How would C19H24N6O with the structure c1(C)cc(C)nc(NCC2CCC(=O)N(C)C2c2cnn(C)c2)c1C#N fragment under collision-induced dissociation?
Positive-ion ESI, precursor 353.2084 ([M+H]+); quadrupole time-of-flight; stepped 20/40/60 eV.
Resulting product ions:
5–30 %:
131.0617 / 163.0872 / 175.0878
> 30 %:
121.0768 / 133.0768 / 160.0877 / 194.1297 / 206.1294
